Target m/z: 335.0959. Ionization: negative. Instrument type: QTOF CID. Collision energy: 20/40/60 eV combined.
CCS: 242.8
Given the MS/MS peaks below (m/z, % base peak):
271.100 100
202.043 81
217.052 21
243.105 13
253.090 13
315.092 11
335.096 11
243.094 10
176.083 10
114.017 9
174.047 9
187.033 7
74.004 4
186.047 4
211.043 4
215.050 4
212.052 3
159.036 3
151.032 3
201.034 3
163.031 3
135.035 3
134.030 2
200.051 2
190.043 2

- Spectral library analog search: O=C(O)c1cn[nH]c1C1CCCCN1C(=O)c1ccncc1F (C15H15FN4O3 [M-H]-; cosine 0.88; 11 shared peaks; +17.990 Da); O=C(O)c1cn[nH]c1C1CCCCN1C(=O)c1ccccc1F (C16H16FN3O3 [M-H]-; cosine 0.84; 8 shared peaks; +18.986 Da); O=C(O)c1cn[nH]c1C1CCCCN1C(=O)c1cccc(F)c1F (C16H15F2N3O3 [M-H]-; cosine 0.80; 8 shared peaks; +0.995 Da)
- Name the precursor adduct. [M-H]-
- Formula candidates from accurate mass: C15H14F2N4O3 (-0.7 ppm), C9H22ClFN4O4S (-0.8 ppm), C11H18F5N2O2P (+1.7 ppm), C11H21N4O4PS (+3.2 ppm), C17H21ClN2OS (-9.3 ppm); 83 CHNOPSFCl formulas within 10 ppm
- State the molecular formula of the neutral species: C15H14F2N4O3
- Index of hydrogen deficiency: 10
- Compound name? 5-[1-(3,5-difluoropyridine-2-carbonyl)piperidin-2-yl]-1H-pyrazole-4-carboxylic acid
- Structure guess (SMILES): O=C(O)c1cn[nH]c1C1CCCCN1C(=O)c1ncc(F)cc1F
